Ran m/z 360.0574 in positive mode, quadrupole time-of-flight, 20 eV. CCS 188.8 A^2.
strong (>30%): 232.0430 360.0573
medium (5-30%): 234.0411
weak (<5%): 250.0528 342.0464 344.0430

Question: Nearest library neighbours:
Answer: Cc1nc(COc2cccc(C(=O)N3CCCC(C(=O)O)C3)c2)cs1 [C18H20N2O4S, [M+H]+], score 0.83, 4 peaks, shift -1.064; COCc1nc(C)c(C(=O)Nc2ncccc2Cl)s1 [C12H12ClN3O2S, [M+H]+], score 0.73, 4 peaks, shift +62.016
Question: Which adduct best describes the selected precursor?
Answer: [M+H]+
Question: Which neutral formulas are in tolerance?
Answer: C17H14ClN3O2S (+1.7 ppm), C15H7F6N3O (+2.2 ppm), C17H11ClFN3O3 (+7.9 ppm); 130 CHNOPSFCl formulas within 10 ppm
Question: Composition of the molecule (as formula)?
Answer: C17H14ClN3O2S
Question: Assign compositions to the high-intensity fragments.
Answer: 342.0464 C17H13ClN3OS+; 232.0430 C12H10NO2S+
Question: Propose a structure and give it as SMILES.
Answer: CCOc1ccc(-c2nc(C(=O)Nc3ccc(Cl)cn3)cs2)cc1
Question: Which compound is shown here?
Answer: N-(5-chloropyridin-2-yl)-2-(4-ethoxyphenyl)-1,3-thiazole-4-carboxamide
